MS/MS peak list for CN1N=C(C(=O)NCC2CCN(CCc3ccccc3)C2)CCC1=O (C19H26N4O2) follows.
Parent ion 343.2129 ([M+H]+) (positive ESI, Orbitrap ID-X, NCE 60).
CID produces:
79.0539 12 C6H7+
83.0601 2 C4H7N2+
95.0488 5 C6H7O+
96.0804 2 C6H10N+
103.0539 9 C8H7+
105.0695 100 C8H9+
111.0550 9 C5H7N2O+
139.0499 5 C6H7N2O2+
